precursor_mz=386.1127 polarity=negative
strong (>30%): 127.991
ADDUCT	[M+HCOO]-
FORMULA	C15H20ClN3O4
FRAGMENTS	127.991 C5H3ClNO-
SMILES	O=C(CN1CCCCC(O)C1=O)NCCOc1ccc(Cl)cn1
INSTRUMENT	Bruker timsTOF Pro 2
COLLISION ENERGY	60 eV
CCS	189.4
